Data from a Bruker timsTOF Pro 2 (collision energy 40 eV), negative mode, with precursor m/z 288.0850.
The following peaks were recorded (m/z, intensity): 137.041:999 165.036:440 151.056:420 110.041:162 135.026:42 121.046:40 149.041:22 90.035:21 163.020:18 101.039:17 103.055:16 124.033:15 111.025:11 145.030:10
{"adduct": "[M-H]-", "neutral_mass": "289.0914", "precursor_ion": "C16H12F2NO2-", "formula": "C16H13F2NO2", "rdbe": "10", "groups": "amide, benzene ring, aryl fluoride", "smiles": "O=C(Nc1cccc(F)c1)C1COc2ccc(F)cc2C1"}
